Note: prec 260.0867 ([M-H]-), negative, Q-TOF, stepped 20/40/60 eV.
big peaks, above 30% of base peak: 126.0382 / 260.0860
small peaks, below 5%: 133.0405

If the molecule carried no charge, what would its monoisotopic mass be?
261.0936
Which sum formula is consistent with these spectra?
C13H15N3OS
Which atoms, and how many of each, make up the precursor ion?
C13H14N3OS-
Annotate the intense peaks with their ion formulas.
126.0382 C6H8NS-
Output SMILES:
CCCc1ncc(C(=O)Nc2ccnc(C)c2)s1
